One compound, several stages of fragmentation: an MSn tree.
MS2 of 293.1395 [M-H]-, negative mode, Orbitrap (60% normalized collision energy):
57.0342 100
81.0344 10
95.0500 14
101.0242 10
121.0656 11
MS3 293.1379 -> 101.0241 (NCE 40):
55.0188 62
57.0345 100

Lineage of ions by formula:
C16H21O5- -(C12H16O2)-> C4H5O3-
Chemical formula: C16H22O5
How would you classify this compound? Fatty Acyls / Fatty acids and conjugates
Assigned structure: C1C(=O)CC(C=CCCCC(C)=O)C1C(O)C=CC(=O)O
Identified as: (E)-4-hydroxy-4-[4-oxo-2-[(E)-6-oxohept-1-enyl]cyclopentyl]but-2-enoic acid
